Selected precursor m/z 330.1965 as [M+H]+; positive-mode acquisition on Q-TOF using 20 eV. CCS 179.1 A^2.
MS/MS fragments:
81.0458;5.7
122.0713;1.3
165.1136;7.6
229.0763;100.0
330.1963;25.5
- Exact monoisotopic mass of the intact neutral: 329.1885
- Formula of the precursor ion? C14H28N5O2S+
- What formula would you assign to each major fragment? 229.0763 C8H13N4O2S+; 165.1136 C8H13N4+; 81.0458 C4H5N2+
- Assign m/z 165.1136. C8H13N4+
- If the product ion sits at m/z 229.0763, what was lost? C6H15N
- What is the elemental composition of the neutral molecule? C14H27N5O2S
- Total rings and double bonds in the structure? 4
- Groups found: tertiary amine; sulfonamide; piperazine; pyrazole
- Identify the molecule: N,N-dipropyl-4-[(1H-pyrazol-5-yl)methyl]piperazine-1-sulfonamide
- Canonical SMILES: CCCN(CCC)S(=O)(=O)N1CCN(Cc2ccn[nH]2)CC1
